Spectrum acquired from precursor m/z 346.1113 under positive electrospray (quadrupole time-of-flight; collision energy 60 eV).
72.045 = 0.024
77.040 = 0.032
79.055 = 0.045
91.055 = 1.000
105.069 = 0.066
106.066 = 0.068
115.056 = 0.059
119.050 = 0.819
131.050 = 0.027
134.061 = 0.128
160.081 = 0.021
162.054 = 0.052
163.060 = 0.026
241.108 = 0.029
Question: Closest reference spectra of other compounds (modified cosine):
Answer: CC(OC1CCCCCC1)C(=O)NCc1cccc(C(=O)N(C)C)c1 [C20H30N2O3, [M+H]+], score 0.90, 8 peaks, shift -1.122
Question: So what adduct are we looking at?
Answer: [M+H]+
Question: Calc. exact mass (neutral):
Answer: 345.1035
Question: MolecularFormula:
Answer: C18H19NO4S
Question: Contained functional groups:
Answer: carboxylic acid, sulfonamide, benzene ring
Question: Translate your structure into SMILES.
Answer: O=C(O)C(CNS(=O)(=O)c1ccc(C2CC2)cc1)c1ccccc1
